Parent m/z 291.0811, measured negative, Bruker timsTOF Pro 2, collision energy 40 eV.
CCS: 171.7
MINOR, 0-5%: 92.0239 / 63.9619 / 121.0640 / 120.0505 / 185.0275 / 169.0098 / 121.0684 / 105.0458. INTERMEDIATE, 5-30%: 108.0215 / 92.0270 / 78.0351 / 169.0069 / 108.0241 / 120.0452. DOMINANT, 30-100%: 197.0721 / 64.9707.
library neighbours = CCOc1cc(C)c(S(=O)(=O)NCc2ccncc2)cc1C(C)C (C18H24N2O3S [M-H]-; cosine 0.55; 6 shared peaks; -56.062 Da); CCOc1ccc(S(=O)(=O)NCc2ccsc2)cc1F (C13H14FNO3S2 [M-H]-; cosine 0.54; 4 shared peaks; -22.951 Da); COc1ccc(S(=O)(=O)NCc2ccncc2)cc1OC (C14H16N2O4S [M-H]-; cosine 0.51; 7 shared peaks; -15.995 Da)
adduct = [M-H]-
formula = C14H16N2O3S
precursor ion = C14H15N2O3S-
fragments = 169.0069 C6H5N2O2S-; 92.0270 C6H4O-; 78.0351 C5H4N-; 64.9707 HO2S-
smiles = CCOc1ccc(S(=O)(=O)NCc2cccnc2)cc1
name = 4-ethoxy-N-[(pyridin-3-yl)methyl]benzene-1-sulfonamide
